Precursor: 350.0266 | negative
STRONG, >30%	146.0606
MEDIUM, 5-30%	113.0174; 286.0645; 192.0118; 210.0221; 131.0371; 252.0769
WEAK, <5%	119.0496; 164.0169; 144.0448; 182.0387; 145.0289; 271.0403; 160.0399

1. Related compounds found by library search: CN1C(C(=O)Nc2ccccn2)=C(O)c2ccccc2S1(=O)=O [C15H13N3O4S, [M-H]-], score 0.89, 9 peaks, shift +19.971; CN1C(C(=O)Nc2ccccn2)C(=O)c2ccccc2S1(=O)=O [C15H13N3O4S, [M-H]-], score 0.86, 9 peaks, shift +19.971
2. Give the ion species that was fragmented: [M-H]-
3. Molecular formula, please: C14H13N3O4S2
4. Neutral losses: O2S (sulfur dioxide) to 286.0645
5. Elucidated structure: Cc1cnc(NC(=O)C2=C(O)c3ccccc3S(=O)(=O)N2C)s1
6. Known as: meloxicam
7. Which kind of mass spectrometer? Orbitrap ID-X
8. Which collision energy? 30% (normalized)
